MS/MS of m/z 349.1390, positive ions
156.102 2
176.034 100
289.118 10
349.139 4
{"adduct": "[M+H]+", "neutral_mass": "348.1321", "formula": "C17H20N2O6", "smiles": "COC(=O)C(O)C1CCN(C(=O)c2cccc3c2oc(=O)n3C)CC1", "instrument": "Orbitrap ID-X", "collision_energy": "30% (normalized)"}
